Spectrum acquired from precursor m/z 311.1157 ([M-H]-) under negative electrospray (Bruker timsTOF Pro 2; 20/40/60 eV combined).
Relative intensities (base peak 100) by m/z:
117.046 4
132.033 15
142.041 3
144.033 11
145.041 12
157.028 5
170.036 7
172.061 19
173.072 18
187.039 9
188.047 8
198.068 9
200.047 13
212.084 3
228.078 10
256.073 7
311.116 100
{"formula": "C16H16N4O3", "rdbe": "11", "smiles": "n1(C2CC2)c(=O)[nH]c2ccc(C(=O)NCC(=O)NCC#C)cc21"}
